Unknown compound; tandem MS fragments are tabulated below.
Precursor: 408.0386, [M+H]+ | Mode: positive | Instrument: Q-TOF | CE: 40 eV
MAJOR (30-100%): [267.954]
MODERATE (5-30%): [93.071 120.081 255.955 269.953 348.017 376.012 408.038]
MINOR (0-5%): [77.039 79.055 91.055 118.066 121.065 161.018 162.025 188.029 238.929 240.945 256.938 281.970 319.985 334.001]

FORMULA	C17H18BrN3O2S
SMILES	COC(=O)C1CC12CCN(c1ccc(-c3ccc(Br)s3)nn1)CC2
